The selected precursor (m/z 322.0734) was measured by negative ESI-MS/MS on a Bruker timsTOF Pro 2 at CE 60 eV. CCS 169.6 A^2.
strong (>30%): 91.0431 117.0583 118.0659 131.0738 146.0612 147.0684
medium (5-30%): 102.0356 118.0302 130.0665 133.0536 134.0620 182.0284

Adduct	[M-H]-
Neutral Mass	323.0803
Candidate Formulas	C7H16ClF2N5O5 (-0.4 ppm), C13H16F3NO3S (+1.2 ppm), C11H18F5NS2 (+1.8 ppm), C10H18ClN5O3S (-3.8 ppm), C8H19FNO9P (+7.8 ppm); 65 CHNOPSFCl formulas within 10 ppm
Formula	C13H16F3NO3S
Precursor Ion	C13H15F3NO3S-
Fragments	182.0284 C8H8NO2S-, 131.0738 C9H9N-, 118.0659 C8H8N-, 117.0583 C8H7N-, 91.0431 C6H5N-
Smiles	O=S(=O)(c1ccc(NC2CCC(O)CC2)cc1)C(F)(F)F
